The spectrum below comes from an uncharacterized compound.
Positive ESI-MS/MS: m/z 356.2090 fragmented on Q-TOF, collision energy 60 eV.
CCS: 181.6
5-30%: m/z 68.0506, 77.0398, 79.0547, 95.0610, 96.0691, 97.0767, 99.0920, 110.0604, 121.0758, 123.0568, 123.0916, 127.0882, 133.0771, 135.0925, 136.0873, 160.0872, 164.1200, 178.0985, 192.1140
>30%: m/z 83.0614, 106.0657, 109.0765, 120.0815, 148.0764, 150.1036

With [M+H]+ as the ion type, we get M = 356.2090 - 1.0073 = 355.2017.
formula_candidates=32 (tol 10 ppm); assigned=C19H25N5O2; error=+2.5 ppm; rdbe=10
Main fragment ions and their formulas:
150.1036 C8H12N3+, loss of C11H14N2O2
148.0764 C9H10NO+, loss of C10H16N4O
120.0815 C8H10N+, loss of C11H16N4O2
109.0765 C6H9N2+, loss of C13H17N3O2
83.0614 C4H7N2+, loss of C15H19N3O2
Structural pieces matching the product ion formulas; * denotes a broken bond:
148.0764 *C(=O)CCc1cncc(C)c1
120.0815 *CCc1cncc(C)c1
83.0614 *c1nccn1C
Spectrum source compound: Cc1cncc(CCC(=O)NC2CCC(=O)N(C)C2c2nccn2C)c1, C19H25N5O2.
